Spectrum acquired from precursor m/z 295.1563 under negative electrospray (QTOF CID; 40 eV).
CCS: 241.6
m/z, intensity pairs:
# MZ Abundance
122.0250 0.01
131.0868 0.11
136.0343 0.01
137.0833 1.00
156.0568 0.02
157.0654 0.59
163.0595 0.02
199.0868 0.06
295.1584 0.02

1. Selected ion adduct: [M-H]-
2. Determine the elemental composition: C17H20N4O
3. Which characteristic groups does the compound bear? amide, benzene ring
4. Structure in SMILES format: O=C(Cc1ccc2c(c1)CCC2)Nc1nnc2n1CCCC2
5. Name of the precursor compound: 2-(2,3-dihydro-1H-inden-5-yl)-N-{5H,6H,7H,8H-[1,2,4]triazolo[4,3-a]pyridin-3-yl}acetamide
